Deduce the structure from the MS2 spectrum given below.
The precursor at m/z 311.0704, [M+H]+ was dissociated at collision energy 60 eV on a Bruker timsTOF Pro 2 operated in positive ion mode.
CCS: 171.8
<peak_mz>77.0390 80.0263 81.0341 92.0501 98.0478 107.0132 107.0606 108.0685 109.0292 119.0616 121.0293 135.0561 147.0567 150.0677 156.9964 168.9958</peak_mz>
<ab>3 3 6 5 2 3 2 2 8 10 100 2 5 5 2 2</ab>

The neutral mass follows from [M+H]+ as 311.0704 - 1.0073 = 310.0631 Da.
77 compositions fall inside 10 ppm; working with C13H14N2O5S (+2.5 ppm; RDBE 8).
Fragment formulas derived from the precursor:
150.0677 C9H10O2+, loss of C4H5N2O3S
121.0293 C7H5O2+, loss of C6H10N2O3S
109.0292 C6H5O2+, loss of C7H10N2O3S
81.0341 C5H5O+, loss of C8H10N2O4S
80.0263 C5H4O+, loss of C8H11N2O4S
Formula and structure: C13H14N2O5S; Cc1nc(CS(=O)(=O)c2ccc3c(c2)OCCCO3)no1
